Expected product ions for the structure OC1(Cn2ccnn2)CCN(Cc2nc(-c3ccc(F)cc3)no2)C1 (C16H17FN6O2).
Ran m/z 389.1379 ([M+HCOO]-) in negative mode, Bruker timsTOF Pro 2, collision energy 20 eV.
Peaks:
strong (>30%): 343.1326 260.0856 89.0242
medium (5-30%): 389.1355 136.0512 222.0985 176.0391 299.1553 73.0389 176.0446
weak (<5%): 162.0914 298.1499
